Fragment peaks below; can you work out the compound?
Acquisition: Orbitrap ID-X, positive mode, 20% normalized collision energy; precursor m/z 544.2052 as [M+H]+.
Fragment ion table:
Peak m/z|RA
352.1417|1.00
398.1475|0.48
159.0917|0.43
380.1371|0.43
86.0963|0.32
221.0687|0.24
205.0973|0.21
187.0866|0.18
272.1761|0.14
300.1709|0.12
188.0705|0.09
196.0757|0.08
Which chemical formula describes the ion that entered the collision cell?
C23H35N3O10P+
Molecular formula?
C23H34N3O10P
Rings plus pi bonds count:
9
Structure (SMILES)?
CC(C)CC(NP(=O)(O)OC1OC(C)C(O)C(O)C1O)C(=O)NC(Cc1c[nH]c2ccccc12)C(=O)O
Any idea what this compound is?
phosphoramidon
